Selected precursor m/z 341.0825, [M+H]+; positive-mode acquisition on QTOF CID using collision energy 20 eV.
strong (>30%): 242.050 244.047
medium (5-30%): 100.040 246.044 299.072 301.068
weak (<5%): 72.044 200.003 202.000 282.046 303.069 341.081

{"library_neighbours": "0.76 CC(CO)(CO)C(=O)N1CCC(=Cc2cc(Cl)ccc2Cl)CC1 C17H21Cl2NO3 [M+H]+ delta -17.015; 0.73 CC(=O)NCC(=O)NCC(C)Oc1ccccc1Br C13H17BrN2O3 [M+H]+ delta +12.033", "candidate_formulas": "C12H13FN6O3S (-0.5 ppm), C16H18Cl2N2O2 (+2.0 ppm), C12H11ClF2N8 (-3.2 ppm), C9H14F2N6O4S (-3.8 ppm), C12H18F2N2O3S2 (+7.4 ppm); 116 CHNOPSFCl formulas within 10 ppm", "formula": "C16H18Cl2N2O2", "fragments": "299.072 C14H17Cl2N2O+; 242.050 C12H14Cl2N+; 100.040 C4H6NO2+", "rdbe": "8", "smiles": "CC(=O)NCC(=O)N1CCC(=Cc2cc(Cl)ccc2Cl)CC1"}
